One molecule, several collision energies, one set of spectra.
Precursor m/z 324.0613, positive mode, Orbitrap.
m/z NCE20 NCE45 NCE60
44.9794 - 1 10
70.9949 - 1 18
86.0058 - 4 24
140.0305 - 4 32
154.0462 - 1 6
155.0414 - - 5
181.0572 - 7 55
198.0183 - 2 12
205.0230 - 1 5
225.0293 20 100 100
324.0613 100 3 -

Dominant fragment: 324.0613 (C14H12F2N3O2S+) at low energy, 225.0293 (C10H7F2N2S+) at high energy.
1. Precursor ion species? [M+H]+
2. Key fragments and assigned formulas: 225.0293 C10H7F2N2S+; 86.0058 C3H4NS+
3. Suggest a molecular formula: C14H11F2N3O2S
4. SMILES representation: O=C1CCC(=O)N1Cc1csc(Nc2c(F)cccc2F)n1
